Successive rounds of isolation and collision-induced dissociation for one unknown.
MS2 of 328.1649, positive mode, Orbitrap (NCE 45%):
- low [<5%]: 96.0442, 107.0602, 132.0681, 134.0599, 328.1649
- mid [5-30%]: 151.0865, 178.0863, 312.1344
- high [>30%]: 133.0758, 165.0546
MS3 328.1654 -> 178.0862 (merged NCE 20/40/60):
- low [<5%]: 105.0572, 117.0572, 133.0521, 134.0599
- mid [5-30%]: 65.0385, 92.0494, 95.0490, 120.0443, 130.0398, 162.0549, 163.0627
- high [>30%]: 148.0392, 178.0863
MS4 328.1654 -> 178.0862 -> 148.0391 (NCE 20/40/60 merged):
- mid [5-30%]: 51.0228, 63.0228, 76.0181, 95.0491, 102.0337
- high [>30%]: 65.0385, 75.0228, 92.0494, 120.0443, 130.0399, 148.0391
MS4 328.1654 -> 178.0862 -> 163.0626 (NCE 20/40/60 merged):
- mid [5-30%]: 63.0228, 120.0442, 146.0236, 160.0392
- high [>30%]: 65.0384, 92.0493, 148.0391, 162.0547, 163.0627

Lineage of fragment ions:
C18H22N3O3+ -(C8H10N2O)-> C10H12NO2+ -(C2H6)-> C8H6NO2+
C18H22N3O3+ -(C8H10N2O)-> C10H12NO2+ -(CH3)-> C9H9NO2+
Adduct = [M+H]+
Formula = C18H21N3O3
Smiles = COc1ccc(C(=O)N(C)C2CN(c3ccccn3)C2)cc1OC
